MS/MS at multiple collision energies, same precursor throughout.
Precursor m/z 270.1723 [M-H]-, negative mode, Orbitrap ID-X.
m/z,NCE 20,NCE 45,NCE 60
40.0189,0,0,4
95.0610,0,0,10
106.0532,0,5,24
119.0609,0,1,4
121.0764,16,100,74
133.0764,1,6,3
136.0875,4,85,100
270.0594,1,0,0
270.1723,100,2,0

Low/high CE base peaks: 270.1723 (C15H20N5-) / 136.0875 (C7H10N3-).
1. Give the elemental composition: C15H21N5
2. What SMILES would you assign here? CCc1cc(N2CCC(c3ncc[nH]3)CC2)nc(C)n1
